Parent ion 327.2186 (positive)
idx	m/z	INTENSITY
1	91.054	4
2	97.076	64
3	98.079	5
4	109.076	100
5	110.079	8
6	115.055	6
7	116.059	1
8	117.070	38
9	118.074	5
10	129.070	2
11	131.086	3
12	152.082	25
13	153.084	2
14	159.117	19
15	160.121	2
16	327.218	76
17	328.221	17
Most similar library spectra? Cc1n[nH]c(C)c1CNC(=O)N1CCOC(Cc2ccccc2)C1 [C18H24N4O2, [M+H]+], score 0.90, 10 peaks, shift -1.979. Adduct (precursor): [M+H]+. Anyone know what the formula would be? C19H26N4O. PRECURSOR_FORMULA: C19H27N4O+. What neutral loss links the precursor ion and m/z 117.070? C10H18N4O. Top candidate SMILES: Cc1c(CNC(=O)NC2CCC(C)(C)c3ccccc32)cnn1C. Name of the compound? 1-(4,4-dimethyl-1,2,3,4-tetrahydronaphthalen-1-yl)-3-[(1,5-dimethyl-1H-pyrazol-4-yl)methyl]urea. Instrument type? Bruker timsTOF Pro 2. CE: stepped 20/40/60 eV. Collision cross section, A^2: 189.1.
